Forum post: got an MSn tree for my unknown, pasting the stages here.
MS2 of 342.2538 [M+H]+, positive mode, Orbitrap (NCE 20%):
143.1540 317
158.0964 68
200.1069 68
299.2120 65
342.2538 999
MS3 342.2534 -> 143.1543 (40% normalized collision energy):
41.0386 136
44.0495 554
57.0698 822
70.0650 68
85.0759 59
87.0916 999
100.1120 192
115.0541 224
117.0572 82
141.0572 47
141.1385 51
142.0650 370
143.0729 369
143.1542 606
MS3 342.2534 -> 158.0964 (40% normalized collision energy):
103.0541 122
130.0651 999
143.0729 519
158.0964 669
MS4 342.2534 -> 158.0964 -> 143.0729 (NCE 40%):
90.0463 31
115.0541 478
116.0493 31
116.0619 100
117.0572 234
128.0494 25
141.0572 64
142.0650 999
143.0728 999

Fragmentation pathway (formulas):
C21H32N3O+ -(C13H13NO)-> C8H19N2+
C21H32N3O+ -(C10H20N2O)-> C11H12N+ -(CH3)-> C10H9N+
- Formula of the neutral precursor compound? C21H31N3O
- Putative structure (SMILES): CCn1ccc2ccc(CCC(=O)N3CCN(CC(C)C)CC3)cc21
- Chemical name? 3-(1-ETHYL-1H-INDOL-6-YL)-1-[4-(2-METHYLPROPYL)PIPERAZIN-1-YL]PROPAN-1-ONE
